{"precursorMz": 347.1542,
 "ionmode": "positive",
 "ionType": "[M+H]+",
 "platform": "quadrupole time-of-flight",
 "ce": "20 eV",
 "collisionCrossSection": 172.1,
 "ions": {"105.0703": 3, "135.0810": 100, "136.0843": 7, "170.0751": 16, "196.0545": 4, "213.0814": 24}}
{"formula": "C17H22N4O2S", "groups": "methoxy, aniline nitrogen, urea, benzene ring, piperazine, thiazole", "smiles": "COc1ccccc1C(C)NC(=O)N1CCN(c2nccs2)CC1"}
